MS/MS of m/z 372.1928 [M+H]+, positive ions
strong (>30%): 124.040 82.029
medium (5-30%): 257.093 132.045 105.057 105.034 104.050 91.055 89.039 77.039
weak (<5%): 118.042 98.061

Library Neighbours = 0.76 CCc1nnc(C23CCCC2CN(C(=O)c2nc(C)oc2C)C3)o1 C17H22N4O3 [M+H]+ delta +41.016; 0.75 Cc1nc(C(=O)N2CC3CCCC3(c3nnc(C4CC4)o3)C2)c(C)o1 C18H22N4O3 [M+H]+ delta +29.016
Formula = C20H25N3O4
Fragments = 132.045 C8H6NO+, 124.040 C6H6NO2+, 91.055 C7H7+, 89.039 C7H5+, 82.029 C4H4NO+
Diagnostic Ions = 105.034 = benzoyl, 91.055 = benzyl/tropylium, 77.039 = phenyl
Groups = amide; benzene ring; morpholine
Name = N-{[4-(2,6-dimethylmorpholine-4-carbonyl)phenyl]methyl}-3,5-dimethyl-1,2-oxazole-4-carboxamide
Smiles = Cc1noc(C)c1C(=O)NCc1ccc(C(=O)N2CC(C)OC(C)C2)cc1
Instrument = Bruker timsTOF Pro 2
Collision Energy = 60 eV
Ccs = 198.1
